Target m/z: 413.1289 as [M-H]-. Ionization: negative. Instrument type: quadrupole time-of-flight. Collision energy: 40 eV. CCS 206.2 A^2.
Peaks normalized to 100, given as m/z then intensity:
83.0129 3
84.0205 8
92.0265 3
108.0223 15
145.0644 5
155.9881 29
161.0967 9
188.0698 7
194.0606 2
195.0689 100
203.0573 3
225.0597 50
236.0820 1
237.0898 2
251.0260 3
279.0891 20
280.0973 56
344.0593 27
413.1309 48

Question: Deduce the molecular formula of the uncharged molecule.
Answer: C20H22N4O4S
Question: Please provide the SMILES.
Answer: Cc1c(NS(=O)(=O)c2ccc(OC3CCCC3)cc2)cccc1-n1cn[nH]c1=O
